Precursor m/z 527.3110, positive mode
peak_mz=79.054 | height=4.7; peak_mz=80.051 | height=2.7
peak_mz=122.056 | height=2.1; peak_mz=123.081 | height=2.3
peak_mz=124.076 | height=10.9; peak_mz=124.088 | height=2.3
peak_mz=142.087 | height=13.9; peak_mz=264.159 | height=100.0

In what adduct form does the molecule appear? [2M+H]+. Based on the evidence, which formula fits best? C15H21NO3. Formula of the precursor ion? C30H43N2O6+. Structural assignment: O=C(O)C1CC2CCC1N2C(=O)CC1=CCCCC1. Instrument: Bruker timsTOF Pro 2. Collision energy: 20/40/60 eV combined. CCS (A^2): 222.5.
